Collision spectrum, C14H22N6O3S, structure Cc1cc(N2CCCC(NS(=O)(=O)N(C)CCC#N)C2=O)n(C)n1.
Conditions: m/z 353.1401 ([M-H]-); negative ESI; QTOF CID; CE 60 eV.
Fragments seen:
STRONG (over 30%)	63.9636 [O2S-]	64.9707 [HO2S-]	93.9969 [CH4NO2S-]
MEDIUM (5 to 30%)	95.0494	110.0715 [C5H8N3-]
WEAK (up to 5%)	95.0526	108.0583 [C5H6N3-]	110.0751
